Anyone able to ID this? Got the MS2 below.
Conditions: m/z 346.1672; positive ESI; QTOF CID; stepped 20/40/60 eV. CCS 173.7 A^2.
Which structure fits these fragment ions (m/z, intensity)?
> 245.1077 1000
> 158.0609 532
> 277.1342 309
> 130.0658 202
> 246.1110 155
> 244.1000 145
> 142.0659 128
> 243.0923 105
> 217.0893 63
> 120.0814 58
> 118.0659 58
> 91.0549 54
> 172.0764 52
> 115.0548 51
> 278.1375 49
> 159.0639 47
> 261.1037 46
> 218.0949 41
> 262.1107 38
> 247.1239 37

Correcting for [M+H]+, the parent compound comes out at 346.1672 - 1.0073 = 345.1599 Da.
Only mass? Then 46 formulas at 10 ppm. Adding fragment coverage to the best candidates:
C20H19N5O +2.8 ppm, 91%
C16H24FNO6 +3.4 ppm, 65%
C12H23N7O3S +4.7 ppm, 70%
C10H25F2N7S2 +5.3 ppm, 62%
C9H21F2N7O5 +7.8 ppm, 78%
Top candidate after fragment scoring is C20H19N5O at +2.8 ppm with RDBE 14.
What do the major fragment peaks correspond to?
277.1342 C18H17N2O+, loss of C2H3N3
245.1077 C17H13N2+, loss of C3H7N3O
244.1000 C17H12N2+, loss of C3H8N3O
243.0923 C17H11N2+, loss of C3H9N3O
217.0893 C16H11N+, loss of C4H9N4O
158.0609 C10H8NO+, loss of C10H12N4
142.0659 C10H8N+, loss of C10H12N4O
130.0658 C9H8N+, loss of C11H12N4O
120.0814 C8H10N+, loss of C12H10N4O
Fragment-to-structure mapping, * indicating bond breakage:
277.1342 *Cc1cccc(NCc2cc3ccccc3nc2OC)c1
245.1077 *Cc1cccc(NCc2cc3ccccc3nc2*)c1
244.1000 *Cc1cccc(NCc2cc3ccccc3nc2*)c1
243.0923 *Cc1cccc(NCc2cc3ccccc3nc2*)c1
In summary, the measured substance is COc1nc2ccccc2cc1CNc1cccc(Cn2cnnc2)c1, of composition C20H19N5O.
